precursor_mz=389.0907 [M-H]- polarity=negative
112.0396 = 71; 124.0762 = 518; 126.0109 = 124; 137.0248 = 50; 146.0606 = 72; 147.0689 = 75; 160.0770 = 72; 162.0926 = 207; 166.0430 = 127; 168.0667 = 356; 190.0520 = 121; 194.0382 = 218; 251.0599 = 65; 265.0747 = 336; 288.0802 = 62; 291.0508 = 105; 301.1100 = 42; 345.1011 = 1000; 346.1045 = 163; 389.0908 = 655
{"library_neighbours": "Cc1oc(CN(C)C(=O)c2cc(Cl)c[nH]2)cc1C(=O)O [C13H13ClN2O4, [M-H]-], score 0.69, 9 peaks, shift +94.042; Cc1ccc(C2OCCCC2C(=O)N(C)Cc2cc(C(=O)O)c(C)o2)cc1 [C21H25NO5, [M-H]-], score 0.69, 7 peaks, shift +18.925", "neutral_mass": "390.0982", "formula": "C19H19ClN2O5", "fragments": "345.1011 C18H18ClN2O3-, 265.0747 C13H14ClN2O2-, 194.0382 C10H9ClNO-, 168.0667 C8H10NO3-, 166.0430 C9H9ClN-, 162.0926 C10H12NO-, 126.0109 C6H5ClN-, 124.0762 C7H10NO-", "smiles": "N(C)(Cc1cc(C(=O)O)c(C)o1)C(=O)C1CCN(c2ccc(Cl)cc2)C1=O", "instrument": "Bruker timsTOF Pro 2", "collision_energy": "20/40/60 eV combined", "ccs": "204.6"}
